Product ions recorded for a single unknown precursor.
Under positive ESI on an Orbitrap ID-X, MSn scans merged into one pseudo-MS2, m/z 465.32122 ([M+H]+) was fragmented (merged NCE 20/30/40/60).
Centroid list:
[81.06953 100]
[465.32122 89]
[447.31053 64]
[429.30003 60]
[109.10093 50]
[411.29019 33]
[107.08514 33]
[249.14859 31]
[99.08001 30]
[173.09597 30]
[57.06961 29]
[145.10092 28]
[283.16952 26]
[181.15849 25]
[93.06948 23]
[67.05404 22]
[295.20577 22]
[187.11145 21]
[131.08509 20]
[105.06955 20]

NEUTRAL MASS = 464.3138
PRECURSOR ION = C27H45O6+
NEUTRAL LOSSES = H2O (water) to 447.31053, H4O2 (two waters) to 429.30003
DIAGNOSTIC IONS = 57.06961 = butyl cation
FORMULA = C27H44O6
RDBE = 6
CLASS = Lipids and lipid-like molecules > Steroids and steroid derivatives
GROUPS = ketone; alcohol; steroid-type tetracycle
NAME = Ponasterone A
SMILES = CC(C)CCC(O)C(C)(O)C1CCC2(O)C3=CC(=O)C4CC(O)C(O)CC4(C)C3CCC12C
